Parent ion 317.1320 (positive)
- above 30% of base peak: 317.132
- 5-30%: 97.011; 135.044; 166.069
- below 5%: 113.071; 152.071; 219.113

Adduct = [M+H]+
Formula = C17H20N2O2S
Precursor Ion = C17H21N2O2S+
Fragments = 166.069 C9H12NS+; 135.044 C8H7O2+; 97.011 C5H5S+
Groups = amide; methoxy; tertiary amine; benzene ring; pyrrolidine; thiophene
Smiles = COc1ccc(C(=O)NC2CCN(Cc3ccsc3)C2)cc1
Name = 4-methoxy-N-{1-[(thiophen-3-yl)methyl]pyrrolidin-3-yl}benzamide
Instrument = Orbitrap ID-X
Collision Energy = NCE 20%
